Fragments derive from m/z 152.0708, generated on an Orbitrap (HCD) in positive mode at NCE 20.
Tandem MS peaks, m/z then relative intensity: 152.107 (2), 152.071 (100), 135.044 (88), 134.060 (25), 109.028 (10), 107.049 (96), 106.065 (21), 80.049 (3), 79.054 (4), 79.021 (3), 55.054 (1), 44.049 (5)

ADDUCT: [M+H-H2O]+
CANDIDATE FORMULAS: C8H11NO3 (+1.2 ppm), C6H13F2NS (+2.4 ppm)
FORMULA: C8H11NO3
FRAGMENTS: 135.044 C8H7O2+; 134.060 C8H8NO+; 109.028 C6H5O2+; 107.049 C7H7O+; 106.065 C7H8N+; 79.054 C6H7+; 44.049 C2H6N+
CLASS: Phenols / Benzenediols
NAME: norepinephrine
SMILES: c1(C(O)CN)ccc(O)c(O)c1
REPORTED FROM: Vicia faba, Portulaca oleracea, Homo sapiens and others
